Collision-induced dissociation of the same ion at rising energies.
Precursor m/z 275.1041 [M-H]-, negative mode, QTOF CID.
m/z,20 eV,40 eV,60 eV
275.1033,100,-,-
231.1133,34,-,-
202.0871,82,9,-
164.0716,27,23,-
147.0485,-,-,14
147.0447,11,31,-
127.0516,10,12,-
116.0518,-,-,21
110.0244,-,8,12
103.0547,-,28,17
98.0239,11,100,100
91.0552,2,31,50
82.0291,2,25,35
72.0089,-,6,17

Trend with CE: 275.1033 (C14H15N2O4-) dominant early, 98.0239 (C4H4NO2-) dominant late.
FRAGMENTS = 231.1133 C13H15N2O2-, 202.0871 C12H12NO2-, 164.0716 C9H10NO2-, 147.0447 C9H7O2-, 127.0516 C5H7N2O2-, 116.0518 C8H6N-, 110.0244 C5H4NO2-, 103.0547 C8H7-
FORMULA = C14H16N2O4
SMILES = O=C1CC(C(=O)NC(Cc2ccccc2)C(=O)O)CN1
